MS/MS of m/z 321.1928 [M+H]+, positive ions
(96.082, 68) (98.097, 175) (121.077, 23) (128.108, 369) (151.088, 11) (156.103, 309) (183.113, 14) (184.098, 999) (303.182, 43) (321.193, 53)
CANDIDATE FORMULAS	C16H24N4O3 (+2.1 ppm), C14H26F2N4S (+2.8 ppm), C11H25ClN8O (+4.8 ppm), C15H28O7 (+6.3 ppm), C14H23F3N4O (+9.8 ppm); 19 CHNOPSFCl formulas within 10 ppm
FORMULA	C16H24N4O3
PRECURSOR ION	C16H25N4O3+
FRAGMENTS	184.098 C9H14NO3+, 156.103 C8H14NO2+, 128.108 C7H14NO+
SMILES	COC1CCCCN(CC(=O)NCCc2nccnc2C)C1=O
INSTRUMENT	Bruker timsTOF Pro 2
COLLISION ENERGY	20/40/60 eV combined
CCS	170.5
